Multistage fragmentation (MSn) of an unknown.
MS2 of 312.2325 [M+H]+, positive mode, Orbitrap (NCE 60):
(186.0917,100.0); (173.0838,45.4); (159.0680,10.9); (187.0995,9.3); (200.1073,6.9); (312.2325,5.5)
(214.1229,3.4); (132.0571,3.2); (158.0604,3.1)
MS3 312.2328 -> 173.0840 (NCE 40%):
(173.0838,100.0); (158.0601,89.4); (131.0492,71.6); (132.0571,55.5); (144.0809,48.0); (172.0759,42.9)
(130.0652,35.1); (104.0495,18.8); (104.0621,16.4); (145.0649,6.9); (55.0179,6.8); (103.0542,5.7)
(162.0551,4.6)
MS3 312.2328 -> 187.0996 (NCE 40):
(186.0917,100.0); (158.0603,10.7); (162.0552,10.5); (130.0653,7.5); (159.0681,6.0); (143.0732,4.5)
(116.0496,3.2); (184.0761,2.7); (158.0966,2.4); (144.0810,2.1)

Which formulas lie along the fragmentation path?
C21H30NO+ -(C10H19)-> C11H11NO+
C21H30NO+ -(C9H17)-> C12H13NO+
- Which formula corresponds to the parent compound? C21H29NO
- Tentative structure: CCCCC=CCCCCCc1cc(=O)c2ccccc2n1C
- What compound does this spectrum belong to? (Z)-1-Methyl-2-(undec-6-enyl)quinolin-4(1H)-one
- Natural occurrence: Tetradium ruticarpum
